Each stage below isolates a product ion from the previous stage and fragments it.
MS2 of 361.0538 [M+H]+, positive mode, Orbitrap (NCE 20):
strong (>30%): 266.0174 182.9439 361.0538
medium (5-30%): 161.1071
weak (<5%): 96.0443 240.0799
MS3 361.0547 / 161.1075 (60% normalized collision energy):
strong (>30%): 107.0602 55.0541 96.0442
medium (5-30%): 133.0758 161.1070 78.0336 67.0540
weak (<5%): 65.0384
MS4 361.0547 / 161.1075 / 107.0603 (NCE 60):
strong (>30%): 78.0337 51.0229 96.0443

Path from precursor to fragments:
C17H18BrN2O2+, minus C7H5BrO2 gives C10H13N2+, minus C4H6 gives C6H7N2+
{"formula": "C17H17BrN2O2", "smiles": "O=C(c1ccccc1Br)N1CCC(COc2ccccn2)C1"}
